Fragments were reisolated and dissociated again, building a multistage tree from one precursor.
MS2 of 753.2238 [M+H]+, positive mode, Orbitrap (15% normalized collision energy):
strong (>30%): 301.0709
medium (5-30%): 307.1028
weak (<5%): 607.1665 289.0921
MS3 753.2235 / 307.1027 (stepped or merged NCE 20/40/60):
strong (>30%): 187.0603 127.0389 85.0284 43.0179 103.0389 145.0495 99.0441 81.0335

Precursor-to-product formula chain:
C34H41O19+, minus C22H22O10 gives C12H19O9+
1. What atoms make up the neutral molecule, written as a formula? C34H40O19
2. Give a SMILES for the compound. COc1cc(O)c2c(=O)c(OC3OC(COC(=O)CC(C)(O)CC(=O)O)C(OC4OC(C)C(O)C(O)C4O)C(O)C3O)c(-c3ccc(O)cc3)oc2c1
